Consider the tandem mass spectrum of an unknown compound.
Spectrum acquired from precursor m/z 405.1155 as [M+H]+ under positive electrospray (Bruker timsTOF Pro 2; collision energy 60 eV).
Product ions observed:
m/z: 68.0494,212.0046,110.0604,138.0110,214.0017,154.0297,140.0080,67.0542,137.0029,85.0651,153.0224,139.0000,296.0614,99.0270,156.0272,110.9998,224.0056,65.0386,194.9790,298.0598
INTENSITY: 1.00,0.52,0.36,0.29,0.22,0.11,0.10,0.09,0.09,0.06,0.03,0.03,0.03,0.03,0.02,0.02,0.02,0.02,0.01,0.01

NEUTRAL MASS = 404.1074
PRECURSOR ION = C19H22ClN4O2S+
FRAGMENTS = 212.0046 C8H7ClN3S+, 110.0604 C6H8NO+, 68.0494 C4H6N+
FORMULA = C19H21ClN4O2S
RDBE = 11
SMILES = Cc1noc(C)c1CSc1nnc(-c2ccc(Cl)cc2)n1CC1CCCO1
